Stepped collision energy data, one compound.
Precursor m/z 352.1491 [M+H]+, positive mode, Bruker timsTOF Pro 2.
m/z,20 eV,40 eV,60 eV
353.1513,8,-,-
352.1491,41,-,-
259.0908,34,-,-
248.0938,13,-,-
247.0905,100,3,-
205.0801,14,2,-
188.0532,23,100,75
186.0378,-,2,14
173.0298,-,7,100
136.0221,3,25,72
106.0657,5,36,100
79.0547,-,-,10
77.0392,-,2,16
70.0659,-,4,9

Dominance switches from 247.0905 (C13H15N2OS+) to 173.0298 (C10H7NS+) across the collision energy range.
What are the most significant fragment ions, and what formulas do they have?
259.0908 C14H15N2OS+, 247.0905 C13H15N2OS+, 205.0801 C11H13N2S+, 188.0532 C11H10NS+, 186.0378 C11H8NS+, 173.0298 C10H7NS+, 136.0221 C7H6NS+, 106.0657 C7H8N+
What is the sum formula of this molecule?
C20H21N3OS
Deduced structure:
O=C(CCNc1ccccc1)N1CCCC1c1nc2ccccc2s1
